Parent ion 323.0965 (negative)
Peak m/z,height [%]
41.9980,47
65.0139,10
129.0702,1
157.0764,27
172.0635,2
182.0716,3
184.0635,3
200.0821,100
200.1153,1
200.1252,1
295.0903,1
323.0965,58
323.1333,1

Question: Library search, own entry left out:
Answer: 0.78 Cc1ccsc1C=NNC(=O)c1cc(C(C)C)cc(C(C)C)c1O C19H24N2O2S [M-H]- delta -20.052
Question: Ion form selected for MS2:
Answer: [M-H]-
Question: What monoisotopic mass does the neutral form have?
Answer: 324.1045
Question: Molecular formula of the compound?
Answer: C17H16N4OS
Question: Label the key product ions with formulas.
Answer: 200.0821 C11H10N3O-; 157.0764 C10H9N2-; 41.9980 CNO-
Question: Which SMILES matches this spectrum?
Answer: Cc1ccc(-c2cc(C(=O)NN=Cc3sccc3C)[nH]n2)cc1
Question: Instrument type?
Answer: Orbitrap ID-X
Question: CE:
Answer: stepped or merged NCE 20/30/60
